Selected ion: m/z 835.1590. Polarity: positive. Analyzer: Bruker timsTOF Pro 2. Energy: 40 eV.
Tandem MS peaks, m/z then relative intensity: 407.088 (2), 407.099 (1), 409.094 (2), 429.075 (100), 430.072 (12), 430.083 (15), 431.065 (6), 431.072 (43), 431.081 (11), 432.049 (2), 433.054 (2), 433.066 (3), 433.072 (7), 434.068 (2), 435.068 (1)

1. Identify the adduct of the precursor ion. [2M+Na]+
2. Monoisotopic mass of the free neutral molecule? 406.0851
3. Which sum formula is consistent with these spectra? C20H20Cl2N2O3
4. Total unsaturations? 11
